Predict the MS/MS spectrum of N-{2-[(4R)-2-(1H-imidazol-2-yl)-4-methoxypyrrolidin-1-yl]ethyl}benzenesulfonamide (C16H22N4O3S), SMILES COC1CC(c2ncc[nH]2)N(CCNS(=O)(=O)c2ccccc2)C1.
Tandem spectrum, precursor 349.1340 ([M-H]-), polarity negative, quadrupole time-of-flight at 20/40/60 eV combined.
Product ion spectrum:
m/z 349.1349 [100%] / 156.0126 [56%] / 199.0551 [51%] / 317.1084 [23%] / 141.0015 [15%] / 92.0514 [13%] / 117.0457 [13%] / 249.0711 [10%] / 281.0971 [6%] / 107.0619 [4%] / 148.0878 [3%] / 133.0638 [2%]
